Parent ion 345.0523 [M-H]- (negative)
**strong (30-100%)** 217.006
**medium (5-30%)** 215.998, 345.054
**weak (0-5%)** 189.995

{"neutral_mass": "346.0599", "candidate_formulas": "C18H16FO2PS (+0.9 ppm), C14H13F3N2O3S (-0.9 ppm), C8H14F3N6O2PS (+2.1 ppm), C17H7FN6O2 (-5.4 ppm), C11H21Cl2N2O4P (-5.8 ppm); 122 CHNOPSFCl formulas within 10 ppm", "formula": "C14H13F3N2O3S", "groups": "amide; benzene ring; thiazole; trifluoromethyl", "smiles": "N(C(=O)C1OCCOC1C)c1nc2c(C(F)(F)F)cccc2s1", "instrument": "Bruker timsTOF Pro 2", "collision_energy": "40 eV", "ccs": "173.9"}
